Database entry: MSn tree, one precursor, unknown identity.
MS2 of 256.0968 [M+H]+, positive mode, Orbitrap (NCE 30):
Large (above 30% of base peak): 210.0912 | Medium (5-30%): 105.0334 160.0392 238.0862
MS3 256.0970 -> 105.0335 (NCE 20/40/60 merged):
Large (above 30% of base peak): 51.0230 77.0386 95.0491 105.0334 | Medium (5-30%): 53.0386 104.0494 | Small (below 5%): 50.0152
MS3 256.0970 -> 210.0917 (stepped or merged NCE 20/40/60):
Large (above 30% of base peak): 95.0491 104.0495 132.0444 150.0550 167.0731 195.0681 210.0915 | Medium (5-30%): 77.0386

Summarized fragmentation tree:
C15H14NO3+ -(C8H9NO2)-> C7H5O+
C15H14NO3+ -(CH2O2)-> C14H12NO+
1. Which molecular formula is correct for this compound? C15H13NO3
2. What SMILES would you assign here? Nc1c(CC(=O)O)cccc1C(=O)c1ccccc1
3. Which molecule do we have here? Amfenac
